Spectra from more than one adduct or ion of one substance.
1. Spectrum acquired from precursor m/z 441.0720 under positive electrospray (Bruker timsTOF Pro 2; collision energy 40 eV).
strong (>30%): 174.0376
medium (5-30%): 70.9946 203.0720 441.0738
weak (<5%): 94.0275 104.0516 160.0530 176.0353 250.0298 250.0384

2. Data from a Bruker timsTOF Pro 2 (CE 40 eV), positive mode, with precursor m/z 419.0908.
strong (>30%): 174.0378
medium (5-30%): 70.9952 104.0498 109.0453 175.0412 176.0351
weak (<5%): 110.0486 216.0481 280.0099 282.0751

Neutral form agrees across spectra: 418.0828 from 441.0720 as [M+Na]+; 418.0835 from 419.0908 as [M+H]+.
Question: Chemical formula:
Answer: C20H19FN2O3S2
Question: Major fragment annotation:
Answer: from the [M+H]+ precursor, 280.0099 C12H10NO3S2+; 109.0453 C7H6F+; 104.0498 C7H6N+
Question: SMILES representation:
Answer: CN(Cc1ccccc1F)C(=O)CS(=O)(=O)Cc1csc(-c2ccccc2)n1
